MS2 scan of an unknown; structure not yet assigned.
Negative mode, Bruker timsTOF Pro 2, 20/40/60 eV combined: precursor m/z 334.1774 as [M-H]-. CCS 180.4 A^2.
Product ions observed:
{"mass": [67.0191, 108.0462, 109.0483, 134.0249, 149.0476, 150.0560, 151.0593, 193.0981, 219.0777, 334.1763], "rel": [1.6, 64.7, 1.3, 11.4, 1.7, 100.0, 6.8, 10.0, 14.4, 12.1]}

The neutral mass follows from [M-H]- as 334.1774 + 1.0073 = 335.1847 Da.
Considering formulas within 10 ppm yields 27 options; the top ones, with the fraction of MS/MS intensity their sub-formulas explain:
C17H25N3O4 +0.5 ppm, 99%
C10H25N9O2S -1.5 ppm, 93%
C11H26N7O3P +3.6 ppm, 86%
C10H22FN9O3 +5.1 ppm, 94%
C13H21N9O2 +8.5 ppm, 96%
Top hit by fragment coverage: C17H25N3O4 [+0.5 ppm, RDBE 7]
Fragment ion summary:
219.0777 C11H11N2O3-, loss of C6H13NO
193.0981 C10H13N2O2-, loss of C7H11NO2
150.0560 C8H8NO2-, loss of C9H16N2O2
134.0249 C7H4NO2-, loss of C10H20N2O2
108.0462 C6H6NO-, loss of C11H18N2O3
It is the C17H25N3O4 compound drawn as CC(=O)Nc1cccc(OCCNC(=O)NC2CCC(O)CC2)c1.
